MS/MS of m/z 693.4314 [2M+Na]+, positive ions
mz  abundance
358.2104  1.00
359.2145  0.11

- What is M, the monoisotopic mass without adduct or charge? 335.2209
- What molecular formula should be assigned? C18H29N3O3
- Assign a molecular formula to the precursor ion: C36H58N6NaO6+
- MS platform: Bruker timsTOF Pro 2
- Energy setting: 20/40/60 eV combined
- CCS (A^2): 263.4
